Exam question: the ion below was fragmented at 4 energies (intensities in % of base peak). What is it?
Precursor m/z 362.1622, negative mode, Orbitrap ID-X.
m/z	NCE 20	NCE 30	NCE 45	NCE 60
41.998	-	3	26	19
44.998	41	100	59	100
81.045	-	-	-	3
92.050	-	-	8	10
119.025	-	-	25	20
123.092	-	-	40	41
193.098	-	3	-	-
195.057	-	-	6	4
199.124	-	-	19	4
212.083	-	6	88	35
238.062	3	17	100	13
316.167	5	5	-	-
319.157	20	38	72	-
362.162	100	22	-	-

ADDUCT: [M-H]-
FRAGMENTS: 238.062 C13H8N3O2-; 212.083 C12H10N3O-; 123.092 C7H11N2-; 119.025 C6H3N2O-; 92.050 C6H6N-; 41.998 CNO-
FORMULA: C20H21N5O2
SMILES: CC(C)(C)c1cc(C(=O)Nc2cccc(C(=O)Nc3ccncc3)c2)n[nH]1
